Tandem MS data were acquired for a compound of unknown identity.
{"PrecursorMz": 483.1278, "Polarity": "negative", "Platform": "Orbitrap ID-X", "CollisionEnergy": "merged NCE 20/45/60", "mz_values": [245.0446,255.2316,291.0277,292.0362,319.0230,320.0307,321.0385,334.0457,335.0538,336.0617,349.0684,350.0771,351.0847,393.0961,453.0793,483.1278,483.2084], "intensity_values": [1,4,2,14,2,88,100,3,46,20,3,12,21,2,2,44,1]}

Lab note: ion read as [M-H]-, so M = 483.1278 + 1.0073 = 484.1351 Da.
Exam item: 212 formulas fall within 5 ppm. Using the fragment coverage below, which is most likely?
C22H24N6O3S2 -0.1 ppm, 99%
C27H18F2N4O3 +0.8 ppm, 98%
C25H24O10 -3.9 ppm, 99%
Result: C25H24O10 (-3.9 ppm, RDBE 14). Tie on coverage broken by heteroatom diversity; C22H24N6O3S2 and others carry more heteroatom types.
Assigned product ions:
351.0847 C20H15O6-, loss of an anhydropentose (C5H8O4)
336.0617 C19H12O6-, loss of C6H11O4
335.0538 C19H11O6-, loss of C6H12O4
321.0385 C18H9O6-, loss of C7H14O4
292.0362 C17H8O5-, loss of C8H15O5
Cleaved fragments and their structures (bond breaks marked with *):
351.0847 *Oc1cc2c(cc1O)oc1c(OC)c(-c3ccc(O)cc3)cc(OC)c12
Match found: C25H24O10 / COc1c(-c2ccc(O)cc2)cc(OC)c2c1oc1cc(O)c(OC3OC(CO)C(O)C3O)cc12
Compound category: Organic oxygen compounds > Organooxygen compounds > Carbohydrates and carbohydrate conjugates
